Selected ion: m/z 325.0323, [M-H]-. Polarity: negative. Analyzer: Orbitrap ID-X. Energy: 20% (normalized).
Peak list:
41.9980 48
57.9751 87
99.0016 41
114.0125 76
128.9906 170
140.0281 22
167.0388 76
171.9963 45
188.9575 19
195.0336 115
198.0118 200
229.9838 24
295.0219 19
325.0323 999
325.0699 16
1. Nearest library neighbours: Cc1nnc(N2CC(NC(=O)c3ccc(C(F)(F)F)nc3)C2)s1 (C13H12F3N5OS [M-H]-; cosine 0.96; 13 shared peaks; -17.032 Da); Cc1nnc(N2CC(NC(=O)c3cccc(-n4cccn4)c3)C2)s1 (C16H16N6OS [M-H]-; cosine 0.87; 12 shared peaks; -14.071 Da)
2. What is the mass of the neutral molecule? 326.0404
3. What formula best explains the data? C13H12ClFN4OS
4. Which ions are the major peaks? 195.0336 C9H8ClN2O-, 128.9906 C6H3ClF-, 41.9980 CNO-
5. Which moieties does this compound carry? amide; benzene ring; aryl fluoride; aryl chloride
6. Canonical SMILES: Cc1nnc(N2CC(NC(=O)c3cc(F)cc(Cl)c3)C2)s1
